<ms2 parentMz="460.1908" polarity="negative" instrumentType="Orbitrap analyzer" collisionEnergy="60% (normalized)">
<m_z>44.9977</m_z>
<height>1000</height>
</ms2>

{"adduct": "[M+HCOO]-", "formula": "C22H29N3O3S", "groups": "amide, thioether, benzene ring, indole, morpholine", "smiles": "O=C(CSc1cn(CC(=O)N2CCOCC2)c2ccccc12)N1CCCCCC1"}
